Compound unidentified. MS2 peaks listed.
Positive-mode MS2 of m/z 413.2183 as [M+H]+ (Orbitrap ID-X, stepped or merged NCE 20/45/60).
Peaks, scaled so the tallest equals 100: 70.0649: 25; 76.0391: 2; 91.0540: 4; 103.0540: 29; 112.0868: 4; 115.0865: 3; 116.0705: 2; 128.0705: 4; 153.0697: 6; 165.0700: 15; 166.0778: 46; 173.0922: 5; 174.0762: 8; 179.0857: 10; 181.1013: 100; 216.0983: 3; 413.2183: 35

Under [M+H]+, neutral M equals 413.2183 - 1.0073 = 412.2110 Da.
With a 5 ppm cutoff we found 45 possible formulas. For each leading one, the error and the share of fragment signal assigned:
C22H28N4O4 -0.1 ppm, 100%
C23H29FN4S +3.2 ppm, 89%
C23H24N8 -3.3 ppm, 89%
C25H27F3N2 -3.9 ppm, 88%
The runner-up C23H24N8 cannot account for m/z 174.0762, which C22H28N4O4 explains as C7H12NO4+.
Most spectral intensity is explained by C22H28N4O4; it sits at -0.1 ppm with RDBE 11.
How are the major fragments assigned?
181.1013 C14H13+, loss of C8H16N4O4
179.0857 C14H11+, loss of C8H18N4O4
174.0762 C7H12NO4+, loss of C15H17N3
166.0778 C13H10+, loss of C9H19N4O4
165.0700 C13H9+, loss of C9H20N4O4
128.0705 C6H10NO2+, loss of C16H19N3O2
103.0540 C8H7+, loss of C14H22N4O4
91.0540 C7H7+, loss of C15H22N4O4; benzyl/tropylium
70.0649 C4H8N+, loss of C18H21N3O4
Give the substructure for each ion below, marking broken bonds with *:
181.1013 *CC(c1ccccc1)c1ccccc1
179.0857 *CC(c1ccccc1)c1ccccc1
166.0778 *C(c1ccccc1)c1ccccc1
165.0700 *C(c1ccccc1)c1ccccc1
Match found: C22H28N4O4 / NC(N)=NCCCC(NC(=O)COCC(c1ccccc1)c1ccccc1)C(=O)O
Into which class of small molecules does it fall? Benzene and substituted derivatives / Diphenylmethanes
